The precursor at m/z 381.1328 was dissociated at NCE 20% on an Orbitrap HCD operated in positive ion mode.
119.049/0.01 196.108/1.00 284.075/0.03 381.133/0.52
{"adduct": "[M+H]+", "formula": "C17H21ClN4O4", "fragments": "196.108 C9H14N3O2+", "smiles": "COc1ccc(Cl)cc1NC(=O)CN1CCC2(CC1)NC(=O)N(C)C2=O"}
